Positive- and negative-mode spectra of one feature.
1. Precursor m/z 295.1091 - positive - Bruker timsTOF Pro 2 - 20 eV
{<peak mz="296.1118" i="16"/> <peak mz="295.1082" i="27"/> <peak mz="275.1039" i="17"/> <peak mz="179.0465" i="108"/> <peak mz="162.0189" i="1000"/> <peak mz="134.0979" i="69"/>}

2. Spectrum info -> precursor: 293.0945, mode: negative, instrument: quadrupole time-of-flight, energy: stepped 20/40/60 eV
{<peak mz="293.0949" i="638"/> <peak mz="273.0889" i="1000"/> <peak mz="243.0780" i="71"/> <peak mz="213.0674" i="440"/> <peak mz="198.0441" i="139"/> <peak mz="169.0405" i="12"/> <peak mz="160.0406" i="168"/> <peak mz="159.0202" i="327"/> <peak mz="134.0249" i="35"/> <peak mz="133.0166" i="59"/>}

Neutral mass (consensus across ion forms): 294.1018 from 295.1091 as [M+H]+; 294.1018 from 293.0945 as [M-H]-
State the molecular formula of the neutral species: C14H15FN2O4
Identify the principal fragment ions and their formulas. from the [M+H]+ precursor, 162.0189 C8H4NO3+; 134.0979 C6H13FNO+
Annotated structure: C(F)C1(NC(=O)c2ccc3oc(=O)[nH]c3c2)CCOCC1
